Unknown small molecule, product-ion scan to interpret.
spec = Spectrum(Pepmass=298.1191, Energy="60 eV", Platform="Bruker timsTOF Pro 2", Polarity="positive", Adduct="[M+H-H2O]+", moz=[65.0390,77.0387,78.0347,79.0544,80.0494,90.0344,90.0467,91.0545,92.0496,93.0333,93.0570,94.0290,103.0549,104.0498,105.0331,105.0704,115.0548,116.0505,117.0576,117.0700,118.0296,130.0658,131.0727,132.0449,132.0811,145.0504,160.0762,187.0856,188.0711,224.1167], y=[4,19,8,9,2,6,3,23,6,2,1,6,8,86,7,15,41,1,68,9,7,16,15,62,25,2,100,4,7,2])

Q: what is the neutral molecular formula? C16H17N3O4. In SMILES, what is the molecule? CNC(=O)c1cccc(NC(=O)CCNC(=O)c2ccco2)c1.
